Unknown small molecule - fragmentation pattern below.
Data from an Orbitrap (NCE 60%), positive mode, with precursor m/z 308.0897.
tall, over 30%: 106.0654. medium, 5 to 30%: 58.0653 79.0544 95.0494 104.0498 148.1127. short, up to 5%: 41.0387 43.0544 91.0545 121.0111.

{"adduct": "[M+H]+", "precursor_ion": "C14H18N3OS2+", "diagnostic_ions": "91.0545 = benzyl/tropylium", "formula": "C14H17N3OS2", "groups": "amide; thioether; benzene ring", "smiles": "Cc1nnc(SC(C(=O)NC(C)C)c2ccccc2)s1"}
